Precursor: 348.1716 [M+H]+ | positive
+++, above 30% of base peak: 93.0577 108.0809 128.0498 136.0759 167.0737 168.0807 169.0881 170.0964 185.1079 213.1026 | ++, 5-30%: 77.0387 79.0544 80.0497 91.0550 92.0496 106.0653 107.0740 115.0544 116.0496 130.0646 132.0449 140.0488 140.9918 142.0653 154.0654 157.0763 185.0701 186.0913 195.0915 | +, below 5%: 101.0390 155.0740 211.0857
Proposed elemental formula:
C21H21N3O2
State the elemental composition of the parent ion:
C21H22N3O2+
Fragment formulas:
213.1026 C13H13N2O+; 136.0759 C8H10NO+; 128.0498 C9H6N+
SMILES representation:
Cc1cc(C)c(CNC(=O)c2cc(C3CC3)nc3ccccc23)c(=O)[nH]1
Which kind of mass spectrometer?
Bruker timsTOF Pro 2
CE:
60 eV
Collision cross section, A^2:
188.8
